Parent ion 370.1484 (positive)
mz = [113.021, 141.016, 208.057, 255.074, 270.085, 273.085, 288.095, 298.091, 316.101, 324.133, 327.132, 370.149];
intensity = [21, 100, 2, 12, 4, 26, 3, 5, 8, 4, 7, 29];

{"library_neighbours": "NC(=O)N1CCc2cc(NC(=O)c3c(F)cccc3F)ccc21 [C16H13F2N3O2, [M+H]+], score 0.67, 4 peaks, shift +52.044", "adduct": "[M+H]+", "formula": "C19H17F2N5O", "fragments": "316.101 C15H12F2N5O+, 298.091 C15H10F2N5+, 141.016 C7H3F2O+, 113.021 C6H3F2+", "smiles": "Cc1cccc(-c2nnnn2C2CC2C)c1NC(=O)c1cc(F)ccc1F", "instrument": "Bruker timsTOF Pro 2", "collision_energy": "20/40/60 eV combined", "ccs": "182.8"}
